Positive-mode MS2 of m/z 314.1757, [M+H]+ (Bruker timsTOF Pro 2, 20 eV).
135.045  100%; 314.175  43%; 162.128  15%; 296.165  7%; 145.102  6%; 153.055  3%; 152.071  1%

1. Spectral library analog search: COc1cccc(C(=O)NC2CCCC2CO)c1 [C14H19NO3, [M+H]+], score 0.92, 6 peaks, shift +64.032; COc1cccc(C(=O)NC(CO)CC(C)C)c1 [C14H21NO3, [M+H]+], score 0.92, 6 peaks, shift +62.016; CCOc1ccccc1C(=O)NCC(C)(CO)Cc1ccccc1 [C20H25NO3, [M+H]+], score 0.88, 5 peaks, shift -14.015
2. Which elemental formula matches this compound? C19H23NO3
3. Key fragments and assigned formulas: 296.165 C19H22NO2+, 162.128 C11H16N+, 135.045 C8H7O2+
4. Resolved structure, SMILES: COc1ccccc1C(=O)NCC(C)(CO)Cc1ccccc1
5. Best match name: N-(2-benzyl-3-hydroxy-2-methylpropyl)-2-methoxybenzamide
